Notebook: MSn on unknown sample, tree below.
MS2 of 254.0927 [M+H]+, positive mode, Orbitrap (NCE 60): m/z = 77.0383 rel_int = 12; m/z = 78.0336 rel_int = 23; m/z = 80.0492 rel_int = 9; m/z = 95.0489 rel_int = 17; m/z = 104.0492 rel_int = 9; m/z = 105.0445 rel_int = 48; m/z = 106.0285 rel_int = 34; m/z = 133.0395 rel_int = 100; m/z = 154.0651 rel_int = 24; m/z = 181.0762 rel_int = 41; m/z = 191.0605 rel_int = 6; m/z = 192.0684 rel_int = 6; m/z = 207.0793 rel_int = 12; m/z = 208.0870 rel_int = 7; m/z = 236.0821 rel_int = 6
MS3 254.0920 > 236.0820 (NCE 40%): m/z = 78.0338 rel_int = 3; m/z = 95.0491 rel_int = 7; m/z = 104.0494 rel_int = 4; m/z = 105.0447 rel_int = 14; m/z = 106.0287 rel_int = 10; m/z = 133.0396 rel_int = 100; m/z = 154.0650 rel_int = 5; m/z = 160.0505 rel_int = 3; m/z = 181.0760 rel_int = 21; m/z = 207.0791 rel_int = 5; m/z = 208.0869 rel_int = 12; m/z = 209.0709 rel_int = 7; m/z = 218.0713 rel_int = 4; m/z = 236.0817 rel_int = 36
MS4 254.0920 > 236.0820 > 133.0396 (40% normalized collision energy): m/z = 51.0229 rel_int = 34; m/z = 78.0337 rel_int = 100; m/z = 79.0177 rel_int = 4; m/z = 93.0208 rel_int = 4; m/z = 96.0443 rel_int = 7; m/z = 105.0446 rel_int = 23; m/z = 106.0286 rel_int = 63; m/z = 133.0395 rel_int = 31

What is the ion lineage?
C14H12N3O2+ -(H2O)-> C14H10N3O+
- MolecularFormula: C14H11N3O2
- Give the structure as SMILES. O=C(O)c1c[nH]cc1-c1cnn(-c2ccccc2)c1
- What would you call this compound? 4-(1-phenyl-1H-pyrazol-4-yl)-1H-pyrrole-3-carboxylic acid
